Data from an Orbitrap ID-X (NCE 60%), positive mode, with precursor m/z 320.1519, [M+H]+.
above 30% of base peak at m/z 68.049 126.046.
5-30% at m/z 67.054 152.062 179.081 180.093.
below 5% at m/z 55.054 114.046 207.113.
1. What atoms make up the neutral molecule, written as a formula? C15H18FN5O2
2. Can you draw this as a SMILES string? O=C1CN(C2CCN(c3ncncc3F)CC2)C(=O)N1C1CC1
